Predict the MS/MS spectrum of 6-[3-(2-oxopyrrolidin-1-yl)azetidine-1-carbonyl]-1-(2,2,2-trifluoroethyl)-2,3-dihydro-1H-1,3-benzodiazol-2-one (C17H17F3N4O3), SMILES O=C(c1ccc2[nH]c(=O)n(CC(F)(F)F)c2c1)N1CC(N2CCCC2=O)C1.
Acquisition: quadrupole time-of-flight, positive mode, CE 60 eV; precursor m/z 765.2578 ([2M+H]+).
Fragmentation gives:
243.032 (11.1)
143.085 (5.6)
142.087 (100.0)
125.073 (2.7)
124.076 (54.3) C7H10NO+
123.094 (2.8)
112.075 (4.4) C6H10NO+
98.059 (12.6) C5H8NO+
